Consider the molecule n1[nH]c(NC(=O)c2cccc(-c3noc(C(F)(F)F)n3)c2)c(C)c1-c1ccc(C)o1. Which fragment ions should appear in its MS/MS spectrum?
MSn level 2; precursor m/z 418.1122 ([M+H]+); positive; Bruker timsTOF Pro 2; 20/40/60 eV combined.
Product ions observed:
418.1130:999 [C19H15F3N5O3+]
400.1018:598 [C19H13F3N5O2+]
241.0225:240 [C10H4F3N2O2+]
134.0624:115
144.0320:68
289.1076:57
